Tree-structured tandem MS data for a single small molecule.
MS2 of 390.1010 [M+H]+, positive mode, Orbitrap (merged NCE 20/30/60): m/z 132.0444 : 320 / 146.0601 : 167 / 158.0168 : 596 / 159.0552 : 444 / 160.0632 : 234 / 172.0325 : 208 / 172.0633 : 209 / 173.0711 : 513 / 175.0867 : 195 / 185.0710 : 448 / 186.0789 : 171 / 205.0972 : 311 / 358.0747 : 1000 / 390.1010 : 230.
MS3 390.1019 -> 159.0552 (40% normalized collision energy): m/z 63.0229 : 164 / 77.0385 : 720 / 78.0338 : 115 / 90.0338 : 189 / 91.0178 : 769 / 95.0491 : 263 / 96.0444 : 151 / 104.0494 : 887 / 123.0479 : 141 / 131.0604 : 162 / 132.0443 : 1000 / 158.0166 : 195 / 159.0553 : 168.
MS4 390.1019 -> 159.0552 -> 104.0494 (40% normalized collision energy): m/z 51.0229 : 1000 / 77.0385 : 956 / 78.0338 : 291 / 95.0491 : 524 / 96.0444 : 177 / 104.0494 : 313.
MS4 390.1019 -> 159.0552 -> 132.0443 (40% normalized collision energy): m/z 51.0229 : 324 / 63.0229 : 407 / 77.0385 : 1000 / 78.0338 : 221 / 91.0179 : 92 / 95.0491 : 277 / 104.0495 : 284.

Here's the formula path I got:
C19H18ClFN3O3+ -(C10H11ClFNO2)-> C9H7N2O+ -(C2HNO)-> C7H6N+
C19H18ClFN3O3+ -(C10H11ClFNO2)-> C9H7N2O+ -(CHN)-> C8H6NO+
FORMULA	C19H17ClFN3O3
SMILES	COCc1nc2cc(NC3CCN(c4ccc(F)c(Cl)c4)C3=O)ccc2o1
NAME	1-(3-chloro-4-fluorophenyl)-3-{[2-(methoxymethyl)-1,3-benzoxazol-5-yl]amino}pyrrolidin-2-one
